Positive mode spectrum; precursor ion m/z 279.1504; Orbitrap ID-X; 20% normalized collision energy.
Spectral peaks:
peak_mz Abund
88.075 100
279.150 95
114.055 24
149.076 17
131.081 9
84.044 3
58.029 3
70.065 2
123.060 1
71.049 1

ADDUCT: [M+H]+
PRECURSOR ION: C15H20FN2O2+
FORMULA: C15H19FN2O2
RDBE: 7
SMILES: O=C(NC1CC(c2ccccc2F)C1)N1CC(CO)C1
